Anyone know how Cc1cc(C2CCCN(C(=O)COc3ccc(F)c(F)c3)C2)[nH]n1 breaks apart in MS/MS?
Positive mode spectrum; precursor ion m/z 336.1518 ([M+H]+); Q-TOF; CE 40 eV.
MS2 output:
+++ (above 30% of base peak): [135.0922, 164.1186]
++ (5-30%): [95.0607, 109.0772, 133.0766, 134.0842, 147.0923, 148.1000, 149.1080, 178.1344, 206.1297, 222.0734]
